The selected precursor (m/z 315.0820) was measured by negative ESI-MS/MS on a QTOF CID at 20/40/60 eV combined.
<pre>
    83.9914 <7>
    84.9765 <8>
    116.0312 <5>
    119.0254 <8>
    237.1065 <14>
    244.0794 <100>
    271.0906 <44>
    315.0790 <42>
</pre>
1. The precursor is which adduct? [M-H]-
2. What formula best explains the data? C16H16N2O3S
3. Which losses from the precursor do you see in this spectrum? CO2 (carbon dioxide) to 271.0906
4. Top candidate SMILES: O=C(O)c1ccccc1C1CCN(C(=O)c2cscn2)CC1
5. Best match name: 2-[1-(1,3-thiazole-4-carbonyl)piperidin-4-yl]benzoic acid
